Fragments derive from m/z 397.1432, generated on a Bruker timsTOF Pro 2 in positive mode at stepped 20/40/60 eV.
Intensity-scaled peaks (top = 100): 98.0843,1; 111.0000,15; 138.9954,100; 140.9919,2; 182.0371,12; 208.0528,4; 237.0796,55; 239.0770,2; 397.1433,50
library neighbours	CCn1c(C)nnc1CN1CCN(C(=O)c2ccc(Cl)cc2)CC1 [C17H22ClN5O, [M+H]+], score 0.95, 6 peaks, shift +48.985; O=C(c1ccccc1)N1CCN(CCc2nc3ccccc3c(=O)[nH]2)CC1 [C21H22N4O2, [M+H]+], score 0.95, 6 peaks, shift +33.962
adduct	[M+H]+
candidate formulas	C21H21ClN4O2 (+1.6 ppm), C20H21N4O3P (+2.0 ppm), C17H29ClO6S (-3.6 ppm), C11H24ClF3N6O2S (+9.4 ppm); 161 CHNOPSFCl formulas within 10 ppm
formula	C21H21ClN4O2
fragments	237.0796 C12H14ClN2O+, 138.9954 C7H4ClO+, 111.0000 C6H4Cl+
smiles	Cn1c(CN2CCN(C(=O)c3ccc(Cl)cc3)CC2)nc2ccccc2c1=O
